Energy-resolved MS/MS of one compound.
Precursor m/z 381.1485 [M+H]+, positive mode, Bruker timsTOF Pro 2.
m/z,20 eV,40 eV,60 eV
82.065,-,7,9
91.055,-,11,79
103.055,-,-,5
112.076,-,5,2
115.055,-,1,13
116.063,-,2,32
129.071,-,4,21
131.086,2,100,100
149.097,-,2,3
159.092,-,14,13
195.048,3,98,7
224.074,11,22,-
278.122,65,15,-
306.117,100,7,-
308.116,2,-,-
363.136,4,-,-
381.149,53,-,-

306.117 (C16H20NO3S+) is most intense at low collision energy but is overtaken by 131.086 (C10H11+) at high collision energy.
fragments	306.117 C16H20NO3S+, 278.122 C15H20NO2S+, 224.074 C11H14NO2S+, 195.048 C10H11O2S+, 131.086 C10H11+, 129.071 C10H9+, 116.063 C9H8+, 115.055 C9H7+
formula	C18H24N2O5S
smiles	S(=O)(=O)(c1ccc2c(c1)CCCC2)N1CCC(C(=O)NCC(=O)O)CC1
